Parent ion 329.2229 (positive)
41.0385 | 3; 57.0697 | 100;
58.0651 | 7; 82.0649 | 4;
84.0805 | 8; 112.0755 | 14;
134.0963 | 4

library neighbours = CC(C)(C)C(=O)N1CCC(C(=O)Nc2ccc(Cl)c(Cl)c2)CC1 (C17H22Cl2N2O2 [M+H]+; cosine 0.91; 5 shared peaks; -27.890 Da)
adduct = [M+H]+
candidate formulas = C11H30FN6O2P (+1.3 ppm), C20H28N2O2 (+1.7 ppm), C17H29FN2O3 (-1.8 ppm), C10H26F2N8O2 (+2.9 ppm), C10H29FN8OS (-3.9 ppm); 12 CHNOPSFCl formulas within 5 ppm
formula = C20H28N2O2
diagnostic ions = 84.0805 = tetrahydropyridinium (piperidine type); 57.0697 = butyl cation
smiles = CC(C)(C)C(=O)N1CCC(C(=O)N2c3ccccc3CC2C)CC1
instrument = Orbitrap ID-X
collision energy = 60% (normalized)
